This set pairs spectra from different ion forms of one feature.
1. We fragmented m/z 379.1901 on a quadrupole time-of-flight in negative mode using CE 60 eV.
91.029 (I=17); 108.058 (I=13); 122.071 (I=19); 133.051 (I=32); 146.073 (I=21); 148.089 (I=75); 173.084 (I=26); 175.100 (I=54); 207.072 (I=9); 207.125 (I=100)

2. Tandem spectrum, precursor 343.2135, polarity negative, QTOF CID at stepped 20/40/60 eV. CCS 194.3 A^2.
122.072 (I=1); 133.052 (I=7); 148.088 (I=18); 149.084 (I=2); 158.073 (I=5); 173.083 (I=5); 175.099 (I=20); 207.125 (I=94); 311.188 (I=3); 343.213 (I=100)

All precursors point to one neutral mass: 344.2207 from 379.1901 as [M+Cl]-, 344.2208 from 343.2135 as [M-H]-.
FORMULA	C19H28N4O2
FRAGMENTS	from the [M-H]- precursor, 207.125 C10H15N4O-; 175.099 C9H11N4-; 158.073 C9H8N3-; 148.088 C8H10N3-; 133.052 C6H5N4-
SMILES	COC1CC(c2nc(C3CC3)n[nH]2)N(C(=O)C=C2CCC(C)CC2)C1
